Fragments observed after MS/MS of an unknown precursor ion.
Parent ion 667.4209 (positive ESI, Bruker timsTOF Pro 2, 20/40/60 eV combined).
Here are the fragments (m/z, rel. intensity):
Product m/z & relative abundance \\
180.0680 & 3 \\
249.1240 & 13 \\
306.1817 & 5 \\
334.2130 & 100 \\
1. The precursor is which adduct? [2M+H]+
2. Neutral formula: C18H27N3O3
3. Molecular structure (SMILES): O=C(c1coc(C2CCOCC2)n1)N1CCC(N2CCCCC2)C1
4. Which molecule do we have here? 1-{1-[2-(oxan-4-yl)-1,3-oxazole-4-carbonyl]pyrrolidin-3-yl}piperidine
